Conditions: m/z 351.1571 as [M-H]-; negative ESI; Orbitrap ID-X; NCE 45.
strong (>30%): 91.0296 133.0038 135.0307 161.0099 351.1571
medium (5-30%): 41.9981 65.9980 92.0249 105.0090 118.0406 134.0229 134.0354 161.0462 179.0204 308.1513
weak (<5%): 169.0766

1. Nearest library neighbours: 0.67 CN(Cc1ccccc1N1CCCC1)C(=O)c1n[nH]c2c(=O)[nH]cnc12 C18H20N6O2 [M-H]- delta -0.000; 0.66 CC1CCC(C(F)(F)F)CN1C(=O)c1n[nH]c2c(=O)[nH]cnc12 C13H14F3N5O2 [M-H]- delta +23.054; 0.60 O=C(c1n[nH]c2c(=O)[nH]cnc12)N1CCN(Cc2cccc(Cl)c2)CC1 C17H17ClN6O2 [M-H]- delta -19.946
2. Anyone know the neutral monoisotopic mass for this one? 352.1648
3. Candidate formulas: C14H25FN2O7 (-0.6 ppm), C18H20N6O2 (-1.1 ppm), C10H22ClFN10O (-1.9 ppm), C11H25F4N4O2P (-2.1 ppm), C16H33O2PS2 (-4.5 ppm); 30 CHNOPSFCl formulas within 5 ppm
4. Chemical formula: C18H20N6O2
5. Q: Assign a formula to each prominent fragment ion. 161.0099 C6HN4O2-; 135.0307 C5H3N4O-; 91.0296 C5H3N2-
6. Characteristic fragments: 41.9981 = cyanate
7. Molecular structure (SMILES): c1(C(=O)N2CCN(c3cccc(C)c3C)CC2)[nH]nc2c(=O)[nH]cnc12
